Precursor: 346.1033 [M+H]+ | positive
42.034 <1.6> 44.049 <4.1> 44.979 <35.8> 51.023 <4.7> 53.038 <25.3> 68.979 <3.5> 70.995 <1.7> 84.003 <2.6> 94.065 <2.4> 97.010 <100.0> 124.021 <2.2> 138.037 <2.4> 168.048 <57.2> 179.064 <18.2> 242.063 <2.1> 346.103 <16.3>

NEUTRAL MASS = 345.0970
CANDIDATE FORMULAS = C22H13F2NO (-1.4 ppm), C14H15ClF3N5 (-2.3 ppm), C17H19N3OS2 (-2.7 ppm), C14H20NO7P (-5.0 ppm); 40 CHNOPSFCl formulas within 5 ppm
FORMULA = C17H19N3OS2
FRAGMENTS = 179.064 C9H11N2S+, 168.048 C8H10NOS+, 97.010 C5H5S+, 44.049 C2H6N+
GROUPS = amide; thiophene; pyrazole
SMILES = Cc1nn(CCNC(=O)Cc2ccsc2)c(C)c1-c1cccs1
INSTRUMENT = Orbitrap ID-X, MSn scans merged into one pseudo-MS2
COLLISION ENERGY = NCE 20/30/40/45/60 merged
